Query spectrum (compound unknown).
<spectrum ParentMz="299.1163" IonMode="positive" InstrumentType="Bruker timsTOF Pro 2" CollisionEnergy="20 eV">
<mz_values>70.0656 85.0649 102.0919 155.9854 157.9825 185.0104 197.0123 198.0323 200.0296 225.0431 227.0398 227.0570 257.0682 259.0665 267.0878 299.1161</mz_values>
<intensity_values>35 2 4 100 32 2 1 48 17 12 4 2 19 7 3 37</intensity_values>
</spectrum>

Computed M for [M+H]+: 299.1163 - 1.0073 = 298.1090
formula_candidates=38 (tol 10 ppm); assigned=C14H19ClN2O3; error=+2.0 ppm; rdbe=6
Major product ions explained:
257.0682 C11H14ClN2O3+, loss of propene (C3H6)
225.0431 C10H10ClN2O2+, loss of C4H10O
198.0323 C9H9ClNO2+, loss of C5H11NO
155.9854 C6H3ClNO2+, loss of C8H17NO
70.0656 C4H8N+, loss of C10H12ClNO3
It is 3-chloro-5-[2-(methoxymethyl)azetidine-1-carbonyl]-2-(propan-2-yloxy)pyridine, C14H19ClN2O3; SMILES string COCC1CCN1C(=O)c1cnc(OC(C)C)c(Cl)c1.
